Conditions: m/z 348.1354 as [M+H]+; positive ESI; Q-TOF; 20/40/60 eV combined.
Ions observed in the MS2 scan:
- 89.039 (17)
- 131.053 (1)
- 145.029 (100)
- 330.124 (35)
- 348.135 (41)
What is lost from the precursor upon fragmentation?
H2O (water) to 330.124
Formula:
C20H17N3O3
Deduced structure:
Cc1c(NC(=O)c2cc3ccccc3o2)c(=O)n(-c2ccccc2)n1C
